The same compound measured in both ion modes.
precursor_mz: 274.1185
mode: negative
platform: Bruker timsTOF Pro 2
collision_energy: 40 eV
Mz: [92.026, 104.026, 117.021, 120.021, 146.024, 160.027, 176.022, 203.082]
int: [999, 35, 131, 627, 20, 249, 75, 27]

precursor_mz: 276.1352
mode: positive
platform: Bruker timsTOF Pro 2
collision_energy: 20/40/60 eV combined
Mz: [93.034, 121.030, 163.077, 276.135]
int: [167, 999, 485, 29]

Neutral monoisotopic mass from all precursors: 275.1258 from 274.1185 as [M-H]-, 275.1279 from 276.1352 as [M+H]+.
Which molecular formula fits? C14H17N3O3. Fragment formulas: from the [M+H]+ precursor, 163.077 C10H11O2+; 121.030 C7H5O2+; 93.034 C6H5O+. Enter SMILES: CCc1nonc1NC(=O)c1ccc(OC(C)C)cc1.
